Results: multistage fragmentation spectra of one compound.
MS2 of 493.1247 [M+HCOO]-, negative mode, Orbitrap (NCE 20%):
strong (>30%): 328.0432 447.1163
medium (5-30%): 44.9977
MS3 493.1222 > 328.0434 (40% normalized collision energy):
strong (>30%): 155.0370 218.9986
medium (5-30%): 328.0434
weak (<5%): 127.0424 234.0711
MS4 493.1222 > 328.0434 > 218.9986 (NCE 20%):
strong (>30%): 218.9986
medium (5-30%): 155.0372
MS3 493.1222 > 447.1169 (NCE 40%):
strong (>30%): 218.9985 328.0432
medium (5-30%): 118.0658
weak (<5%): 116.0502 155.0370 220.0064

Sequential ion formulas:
C26H22FN2O5S- -(CH2O2)-> C25H20FN2O3S-
{"formula": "C25H21FN2O3S", "smiles": "O=C(CS(=O)(=O)c1cn(Cc2ccc(F)cc2)c2ccccc12)N1CCc2ccccc21"}
